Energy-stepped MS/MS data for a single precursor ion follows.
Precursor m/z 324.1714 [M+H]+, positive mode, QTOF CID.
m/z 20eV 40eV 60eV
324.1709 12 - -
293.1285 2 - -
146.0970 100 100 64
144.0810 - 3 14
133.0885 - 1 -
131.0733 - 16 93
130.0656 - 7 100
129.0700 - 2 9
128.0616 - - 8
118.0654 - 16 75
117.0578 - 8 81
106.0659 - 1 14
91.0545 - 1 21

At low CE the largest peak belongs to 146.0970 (C10H12N+); by high CE, 130.0656 (C9H8N+) is largest.
{"fragments": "146.0970 C10H12N+, 144.0810 C10H10N+, 131.0733 C9H9N+, 130.0656 C9H8N+, 118.0654 C8H8N+, 117.0578 C8H7N+, 106.0659 C7H8N+, 91.0545 C7H7+", "formula": "C19H21N3O2", "smiles": "CNC(=O)c1cccc(NC(=O)CN2c3ccccc3CC2C)c1"}
